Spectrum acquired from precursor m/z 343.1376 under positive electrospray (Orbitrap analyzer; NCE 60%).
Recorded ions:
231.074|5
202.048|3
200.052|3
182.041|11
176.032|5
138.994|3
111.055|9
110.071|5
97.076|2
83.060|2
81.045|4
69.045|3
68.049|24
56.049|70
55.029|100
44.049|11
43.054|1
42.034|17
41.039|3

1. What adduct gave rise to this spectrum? [M+H]+
2. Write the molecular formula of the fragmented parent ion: C15H18F3N4O2+
3. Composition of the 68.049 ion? C4H6N+
4. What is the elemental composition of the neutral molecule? C15H17F3N4O2
5. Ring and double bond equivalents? 8
6. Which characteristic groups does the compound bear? tertiary amine; pyridine; trifluoromethyl
7. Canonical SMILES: n1oc(CN2CC(Oc3ccnc(C(F)(F)F)c3)C2)nc1C(C)C
